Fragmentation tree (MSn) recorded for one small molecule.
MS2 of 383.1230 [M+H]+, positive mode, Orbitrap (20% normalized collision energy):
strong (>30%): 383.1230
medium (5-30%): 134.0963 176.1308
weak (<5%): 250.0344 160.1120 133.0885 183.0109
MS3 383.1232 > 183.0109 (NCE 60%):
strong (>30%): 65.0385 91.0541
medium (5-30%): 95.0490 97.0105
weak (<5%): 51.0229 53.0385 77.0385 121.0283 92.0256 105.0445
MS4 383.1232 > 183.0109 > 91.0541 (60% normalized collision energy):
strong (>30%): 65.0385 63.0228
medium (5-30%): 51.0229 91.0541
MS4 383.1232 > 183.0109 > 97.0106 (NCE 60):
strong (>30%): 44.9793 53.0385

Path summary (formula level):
C18H21F2N2O3S+ -(C10H14F2N2)-> C8H7O3S+ -(CO3S)-> C7H7+
C18H21F2N2O3S+ -(C10H14F2N2)-> C8H7O3S+ -(C3H2O3)-> C5H5S+
Formula: C18H20F2N2O3S
Smiles: CN1CCN(S(=O)(=O)c2ccccc2OC(F)F)C(c2ccccc2)C1
